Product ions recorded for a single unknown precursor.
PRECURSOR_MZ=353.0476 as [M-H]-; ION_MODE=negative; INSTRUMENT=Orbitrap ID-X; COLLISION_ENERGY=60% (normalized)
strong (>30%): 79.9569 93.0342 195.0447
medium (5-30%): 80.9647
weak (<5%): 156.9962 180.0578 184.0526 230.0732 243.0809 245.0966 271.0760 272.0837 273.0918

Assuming [M-H]-, subtracting the adduct gives 353.0476 + 1.0073 = 354.0549 Da for the neutral.
Mass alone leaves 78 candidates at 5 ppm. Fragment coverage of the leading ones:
C12H11FN6O4S +0.6 ppm, 93%
C13H15N4O4PS -0.8 ppm, 93%
C9H12F2N6O5S -2.6 ppm, 100%
C19H14O5S -3.7 ppm, 100%
Coverage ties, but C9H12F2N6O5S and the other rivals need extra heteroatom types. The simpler C19H14O5S is right (-3.7 ppm; RDBE 13).
Explained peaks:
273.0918 C19H13O2-, loss of sulfur trioxide (O3S)
272.0837 C19H12O2-, loss of HO3S
243.0809 C18H11O-, loss of CH2O4S
195.0447 C13H7O2-, loss of C6H6O3S
93.0342 C6H5O-, loss of C13H8O4S
80.9647 HO3S-, loss of C19H12O2
79.9569 O3S-, loss of C19H13O2; SO3 radical anion
Each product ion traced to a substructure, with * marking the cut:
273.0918 *c1ccccc1C(=C1C=CC(=O)C=C1)c1ccc(O)cc1
272.0837 *c1ccccc1C(=C1C=CC(=O)C=C1)c1ccc(O)cc1
195.0447 *C(=C1C=CC(=O)C=C1)c1ccc(O)cc1
93.0342 *c1ccc(O)cc1
Solution: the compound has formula C19H14O5S and SMILES O=C1C=CC(=C(c2ccc(O)cc2)c2ccccc2S(=O)(=O)O)C=C1.
